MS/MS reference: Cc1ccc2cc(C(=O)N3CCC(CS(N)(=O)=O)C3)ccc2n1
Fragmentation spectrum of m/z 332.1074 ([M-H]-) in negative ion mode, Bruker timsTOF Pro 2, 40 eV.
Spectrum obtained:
61.970 5
63.963 6
78.973 35
79.981 100
91.981 4
134.028 6
146.027 8
CCS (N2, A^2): 181.4
